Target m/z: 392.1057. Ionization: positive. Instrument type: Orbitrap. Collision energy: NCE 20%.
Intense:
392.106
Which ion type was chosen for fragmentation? [M+H]+. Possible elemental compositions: C21H17N3O3S (-1.6 ppm), C11H22ClN3O10 (-2.4 ppm), C14H28ClFNO2PS2 (+3.2 ppm), C15H23Cl2N5OS (-4.1 ppm); 79 CHNOPSFCl formulas within 5 ppm. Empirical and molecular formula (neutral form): C21H17N3O3S. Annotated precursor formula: C21H18N3O3S+.
